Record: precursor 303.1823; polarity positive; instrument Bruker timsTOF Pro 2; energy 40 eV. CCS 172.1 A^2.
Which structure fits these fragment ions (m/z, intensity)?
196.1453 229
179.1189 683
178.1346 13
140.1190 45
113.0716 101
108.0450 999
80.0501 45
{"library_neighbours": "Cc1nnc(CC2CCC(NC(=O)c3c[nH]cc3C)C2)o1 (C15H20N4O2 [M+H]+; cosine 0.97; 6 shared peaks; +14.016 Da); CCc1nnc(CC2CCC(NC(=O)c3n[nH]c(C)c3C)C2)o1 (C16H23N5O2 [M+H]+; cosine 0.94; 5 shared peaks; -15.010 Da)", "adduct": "[M+H]+", "neutral_mass": "302.1743", "formula": "C16H22N4O2", "smiles": "CCc1nnc(CC2CCC(NC(=O)c3c[nH]cc3C)C2)o1"}
